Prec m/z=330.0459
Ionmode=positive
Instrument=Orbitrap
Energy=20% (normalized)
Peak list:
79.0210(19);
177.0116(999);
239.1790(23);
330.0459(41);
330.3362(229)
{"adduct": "[M+H-H2O]+", "formula": "C16H14ClN3O2S", "rdbe": "11", "groups": "amide; alcohol; benzene ring; thiophene; pyrazole; aryl chloride", "smiles": "O=C(NCC(O)c1cccc(Cl)c1)c1cn[nH]c1-c1ccsc1"}
